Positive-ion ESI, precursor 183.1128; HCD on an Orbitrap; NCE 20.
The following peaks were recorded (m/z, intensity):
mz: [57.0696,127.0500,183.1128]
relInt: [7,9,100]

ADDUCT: [M+H]+
FORMULA: C9H14N2O2
NEUTRAL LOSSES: C4H8 (butene) to 127.0500
DIAGNOSTIC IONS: 57.0696 = butyl cation
SMILES: Cn1cc(C(=O)O)c(C(C)(C)C)n1
